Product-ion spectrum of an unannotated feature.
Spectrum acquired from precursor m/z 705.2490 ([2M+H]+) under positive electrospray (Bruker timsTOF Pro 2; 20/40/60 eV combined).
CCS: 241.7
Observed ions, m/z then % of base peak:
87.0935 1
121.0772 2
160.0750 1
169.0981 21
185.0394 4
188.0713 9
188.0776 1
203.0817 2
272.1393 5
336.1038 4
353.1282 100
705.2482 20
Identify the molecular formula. C15H20N4O4S. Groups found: amide; lactam; primary amine; sulfonamide; benzene ring; pyrrolidine. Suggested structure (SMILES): NC1CCN(C(=O)C2CC(=O)N(c3cccc(S(N)(=O)=O)c3)C2)C1.
